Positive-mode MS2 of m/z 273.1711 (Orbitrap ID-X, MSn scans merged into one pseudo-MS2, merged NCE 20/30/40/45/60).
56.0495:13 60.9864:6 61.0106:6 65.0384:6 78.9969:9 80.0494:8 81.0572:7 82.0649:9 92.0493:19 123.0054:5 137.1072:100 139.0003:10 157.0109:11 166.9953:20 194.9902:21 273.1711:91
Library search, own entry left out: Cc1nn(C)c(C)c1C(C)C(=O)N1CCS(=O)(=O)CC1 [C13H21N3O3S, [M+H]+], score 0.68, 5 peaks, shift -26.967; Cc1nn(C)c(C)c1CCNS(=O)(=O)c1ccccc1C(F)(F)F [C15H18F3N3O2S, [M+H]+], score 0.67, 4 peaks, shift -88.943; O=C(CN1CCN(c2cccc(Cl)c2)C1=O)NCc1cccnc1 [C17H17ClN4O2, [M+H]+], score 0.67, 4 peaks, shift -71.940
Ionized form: [M+H]+
Calc. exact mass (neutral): 272.1637
Candidate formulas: C15H20N4O (+0.4 ppm), C7H22ClFN8 (-0.6 ppm), C15H28S2 (+2.1 ppm), C12H21FN4O2 (-3.8 ppm)
Assigned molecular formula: C15H20N4O
What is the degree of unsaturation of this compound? 8
Structure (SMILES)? Cc1nn(C)c(C)c1C(C)C(=O)NCc1cccnc1
